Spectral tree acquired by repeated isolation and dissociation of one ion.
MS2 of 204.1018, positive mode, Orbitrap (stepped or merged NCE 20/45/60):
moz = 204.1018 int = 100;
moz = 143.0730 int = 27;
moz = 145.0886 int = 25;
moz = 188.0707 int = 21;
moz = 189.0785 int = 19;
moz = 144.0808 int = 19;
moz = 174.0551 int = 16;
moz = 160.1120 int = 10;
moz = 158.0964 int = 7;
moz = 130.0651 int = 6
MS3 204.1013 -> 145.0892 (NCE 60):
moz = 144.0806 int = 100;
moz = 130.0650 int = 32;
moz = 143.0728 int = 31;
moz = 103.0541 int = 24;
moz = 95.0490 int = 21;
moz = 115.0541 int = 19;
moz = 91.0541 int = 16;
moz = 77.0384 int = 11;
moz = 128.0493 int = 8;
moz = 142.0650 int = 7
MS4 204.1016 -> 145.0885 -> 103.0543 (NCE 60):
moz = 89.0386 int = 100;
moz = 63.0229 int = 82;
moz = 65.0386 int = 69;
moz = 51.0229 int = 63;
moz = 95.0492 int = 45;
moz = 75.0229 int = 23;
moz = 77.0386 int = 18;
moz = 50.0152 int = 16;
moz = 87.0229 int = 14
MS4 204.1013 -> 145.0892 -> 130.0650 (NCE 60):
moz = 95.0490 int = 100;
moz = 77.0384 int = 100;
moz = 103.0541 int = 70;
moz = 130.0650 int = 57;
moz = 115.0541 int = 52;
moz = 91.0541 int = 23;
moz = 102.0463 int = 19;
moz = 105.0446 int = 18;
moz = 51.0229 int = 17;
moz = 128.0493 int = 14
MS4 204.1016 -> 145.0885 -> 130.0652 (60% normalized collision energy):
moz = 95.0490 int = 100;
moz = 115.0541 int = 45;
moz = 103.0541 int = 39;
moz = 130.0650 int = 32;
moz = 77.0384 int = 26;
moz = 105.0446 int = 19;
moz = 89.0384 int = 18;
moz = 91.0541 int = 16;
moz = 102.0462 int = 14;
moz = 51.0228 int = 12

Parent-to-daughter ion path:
C12H14NO2+ -(C2H3O2)-> C10H11N+ -(C2H4N)-> C8H7+
C12H14NO2+ -(C2H3O2)-> C10H11N+ -(CH3)-> C9H8N+
C12H14NO2+ -(C2H3O2)-> C10H11N+ -(CH3)-> C9H8N+
Question: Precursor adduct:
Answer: [M+H]+
Question: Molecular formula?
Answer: C12H13NO2
Question: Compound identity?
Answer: 2,3,3-trimethyl-3H-indole-4-carboxylic acid
Question: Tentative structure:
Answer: CC1=Nc2cccc(C(=O)O)c2C1(C)C
